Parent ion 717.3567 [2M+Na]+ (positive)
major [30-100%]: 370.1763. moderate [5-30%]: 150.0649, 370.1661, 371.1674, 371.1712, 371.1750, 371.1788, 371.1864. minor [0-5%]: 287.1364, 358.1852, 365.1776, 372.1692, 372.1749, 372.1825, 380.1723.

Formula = C18H25N3O4
Precursor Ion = C36H50N6NaO8+
Fragments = 287.1364 C14H20N2NaO3+
Smiles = Cc1cocc1C(=O)N1CC(NC(=O)C2(C)CNC(=O)C2)C(C)(C)C1
Instrument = Bruker timsTOF Pro 2
Collision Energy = 40 eV
Ccs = 260.2
